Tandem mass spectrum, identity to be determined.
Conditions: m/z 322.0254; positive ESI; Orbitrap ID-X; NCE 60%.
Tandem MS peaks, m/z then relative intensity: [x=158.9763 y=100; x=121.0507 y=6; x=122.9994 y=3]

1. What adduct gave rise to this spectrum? [M+H]+
2. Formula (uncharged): C13H9Cl2N5O
3. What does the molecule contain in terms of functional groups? amide, benzene ring, aryl chloride
4. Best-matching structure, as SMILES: O=C(NCc1ccc(Cl)cc1Cl)c1ccc2nncn2n1
